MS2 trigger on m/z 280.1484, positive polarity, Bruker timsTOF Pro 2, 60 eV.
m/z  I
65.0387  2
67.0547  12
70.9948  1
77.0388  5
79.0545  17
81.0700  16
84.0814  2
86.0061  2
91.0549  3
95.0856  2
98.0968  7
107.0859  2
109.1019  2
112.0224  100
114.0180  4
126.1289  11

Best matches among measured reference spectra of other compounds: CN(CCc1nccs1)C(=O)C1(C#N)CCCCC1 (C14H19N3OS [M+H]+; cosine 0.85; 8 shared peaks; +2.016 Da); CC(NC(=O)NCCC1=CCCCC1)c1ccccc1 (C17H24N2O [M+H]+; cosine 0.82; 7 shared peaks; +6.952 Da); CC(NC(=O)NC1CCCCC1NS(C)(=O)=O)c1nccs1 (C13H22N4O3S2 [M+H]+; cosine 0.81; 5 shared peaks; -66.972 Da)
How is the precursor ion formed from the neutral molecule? [M+H]+
Candidate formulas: C14H21N3OS (+2.1 ppm), C12H23FNO3P (+4.2 ppm), C10H21N3O6 (-6.8 ppm), C7H18FN9S (+7.6 ppm), C16H19F2NO (-8.4 ppm); 17 CHNOPSFCl formulas within 10 ppm
Formula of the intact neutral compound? C14H21N3OS
Proposed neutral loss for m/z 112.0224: C9H16N2O
Best-matching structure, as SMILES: CC(NC(=O)N1CCC2(CCC2)CC1)c1nccs1
